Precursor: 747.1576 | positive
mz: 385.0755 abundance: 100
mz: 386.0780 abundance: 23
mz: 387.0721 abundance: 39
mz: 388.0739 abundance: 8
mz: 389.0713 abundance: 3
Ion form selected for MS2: [2M+Na]+. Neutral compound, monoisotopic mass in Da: 362.0856. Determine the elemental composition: C18H19ClN2O2S. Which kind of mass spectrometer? Bruker timsTOF Pro 2. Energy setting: 20/40/60 eV combined. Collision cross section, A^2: 267.3.
